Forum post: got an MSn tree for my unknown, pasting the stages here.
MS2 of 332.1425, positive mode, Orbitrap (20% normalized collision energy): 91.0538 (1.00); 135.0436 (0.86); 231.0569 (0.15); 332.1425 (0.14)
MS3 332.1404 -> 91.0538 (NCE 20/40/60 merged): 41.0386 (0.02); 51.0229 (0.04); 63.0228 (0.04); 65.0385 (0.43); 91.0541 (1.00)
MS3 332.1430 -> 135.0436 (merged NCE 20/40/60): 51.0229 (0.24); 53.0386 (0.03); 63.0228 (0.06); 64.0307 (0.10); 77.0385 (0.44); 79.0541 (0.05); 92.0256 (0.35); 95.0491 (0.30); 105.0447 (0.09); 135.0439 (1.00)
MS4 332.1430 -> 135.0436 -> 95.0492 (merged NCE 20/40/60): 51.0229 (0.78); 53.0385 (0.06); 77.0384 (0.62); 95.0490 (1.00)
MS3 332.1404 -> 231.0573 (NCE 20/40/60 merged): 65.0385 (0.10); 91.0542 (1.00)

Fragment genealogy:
C17H22N3O2S+ -(C10H15N3O2S)-> C7H7+
C17H22N3O2S+ -(C9H15N3S)-> C8H7O2+ -(C2O)-> C6H7O+
{"adduct": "[M+H]+", "formula": "C17H21N3O2S", "smiles": "CCc1nnc(C2CCN(C(=O)c3ccccc3OC)CC2)s1"}
